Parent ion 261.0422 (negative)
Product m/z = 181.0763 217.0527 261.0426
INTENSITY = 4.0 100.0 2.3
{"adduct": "[M-H]-", "neutral_mass": "262.0509", "formula": "C13H11ClN2O2", "smiles": "Cc1c(Cl)cccc1Nc1ncccc1C(=O)O", "name": "Clonixin", "instrument": "Orbitrap ID-X", "collision_energy": "NCE 30"}
